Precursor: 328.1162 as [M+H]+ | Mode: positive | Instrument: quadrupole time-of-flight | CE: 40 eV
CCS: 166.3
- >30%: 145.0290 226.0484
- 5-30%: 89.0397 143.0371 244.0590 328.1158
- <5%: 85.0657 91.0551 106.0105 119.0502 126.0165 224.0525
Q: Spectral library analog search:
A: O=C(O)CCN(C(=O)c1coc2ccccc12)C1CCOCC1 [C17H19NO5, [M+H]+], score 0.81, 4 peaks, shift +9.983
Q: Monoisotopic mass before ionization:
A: 327.1082
Q: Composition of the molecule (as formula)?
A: C16H16F3NO3
Q: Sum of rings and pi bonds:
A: 8
Q: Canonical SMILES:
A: O=C(c1cc2ccccc2o1)N(CC(F)(F)F)C1CCCOC1
